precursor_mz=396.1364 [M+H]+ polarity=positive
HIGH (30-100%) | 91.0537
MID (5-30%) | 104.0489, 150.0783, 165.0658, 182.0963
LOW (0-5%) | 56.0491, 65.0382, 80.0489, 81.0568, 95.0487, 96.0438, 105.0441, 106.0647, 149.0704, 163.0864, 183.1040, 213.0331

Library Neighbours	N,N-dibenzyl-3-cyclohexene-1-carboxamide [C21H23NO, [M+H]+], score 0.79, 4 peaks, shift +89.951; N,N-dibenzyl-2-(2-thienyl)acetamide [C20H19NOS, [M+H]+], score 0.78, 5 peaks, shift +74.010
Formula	C21H21N3O3S
Fragments	182.0963 C13H12N+, 104.0489 C7H6N+, 91.0537 C7H7+
Rdbe	13
Name	N-BENZYL-1-OXO-N-PHENYL-1H,2H,3H,4H,5H-PYRROLO[1,2-A][1,4]DIAZEPINE-8-SULFONAMIDE
Smiles	O=C1NCCCn2cc(S(=O)(=O)N(Cc3ccccc3)c3ccccc3)cc21
Instrument	Orbitrap ID-X
Collision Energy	60% (normalized)
